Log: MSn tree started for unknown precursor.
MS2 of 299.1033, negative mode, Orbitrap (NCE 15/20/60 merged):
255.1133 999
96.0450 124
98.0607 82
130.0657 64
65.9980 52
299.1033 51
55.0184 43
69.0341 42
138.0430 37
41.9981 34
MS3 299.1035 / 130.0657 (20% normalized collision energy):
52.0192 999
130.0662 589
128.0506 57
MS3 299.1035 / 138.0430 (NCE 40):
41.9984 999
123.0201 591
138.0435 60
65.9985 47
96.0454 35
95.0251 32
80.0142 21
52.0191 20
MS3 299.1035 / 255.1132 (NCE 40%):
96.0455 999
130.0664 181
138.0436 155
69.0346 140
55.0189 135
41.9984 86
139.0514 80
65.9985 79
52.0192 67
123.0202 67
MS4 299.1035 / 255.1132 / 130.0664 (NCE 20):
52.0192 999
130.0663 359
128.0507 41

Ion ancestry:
C16H15N2O4-, minus C7H7NO4 gives C9H8N-
C16H15N2O4-, minus C10H9O2 gives C6H6N2O2-
C16H15N2O4-, minus CO2 gives C15H15N2O2-, minus C6H7NO2 gives C9H8N-
Question: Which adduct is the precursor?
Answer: [M-H]-
Question: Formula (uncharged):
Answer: C16H16N2O4
Question: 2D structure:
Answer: Cc1noc(C)c1C(=O)NC1(C(=O)O)CCc2ccccc21
